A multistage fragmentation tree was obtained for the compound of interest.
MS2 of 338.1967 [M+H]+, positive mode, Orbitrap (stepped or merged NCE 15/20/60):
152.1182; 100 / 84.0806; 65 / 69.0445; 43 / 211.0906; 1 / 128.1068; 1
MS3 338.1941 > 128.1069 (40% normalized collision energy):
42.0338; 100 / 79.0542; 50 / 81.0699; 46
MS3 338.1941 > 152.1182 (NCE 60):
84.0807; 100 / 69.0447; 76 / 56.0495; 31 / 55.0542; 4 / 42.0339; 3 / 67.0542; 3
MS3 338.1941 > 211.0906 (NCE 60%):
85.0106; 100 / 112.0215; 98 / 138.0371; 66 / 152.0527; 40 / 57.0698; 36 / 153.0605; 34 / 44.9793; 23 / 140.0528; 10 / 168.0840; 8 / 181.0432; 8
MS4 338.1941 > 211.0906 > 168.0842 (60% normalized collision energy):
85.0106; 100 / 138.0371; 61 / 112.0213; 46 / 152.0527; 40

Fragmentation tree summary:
C19H24N5O+ -(C11H10N2O)-> C8H14N3+
1. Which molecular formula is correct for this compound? C19H23N5O
2. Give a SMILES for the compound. O=C(NCCc1c[nH]c2ccccc12)N1CCCCC1c1ncc[nH]1
